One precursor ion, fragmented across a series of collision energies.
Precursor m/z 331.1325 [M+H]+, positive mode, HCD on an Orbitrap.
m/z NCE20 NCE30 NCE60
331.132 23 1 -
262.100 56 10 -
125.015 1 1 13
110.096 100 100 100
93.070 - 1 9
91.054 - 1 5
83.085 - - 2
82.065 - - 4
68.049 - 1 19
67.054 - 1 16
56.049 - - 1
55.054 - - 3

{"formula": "C17H19ClN4O", "smiles": "O=C(Cc1ccc(Cl)cc1)N1C2CCC1CC(n1ccnn1)C2"}
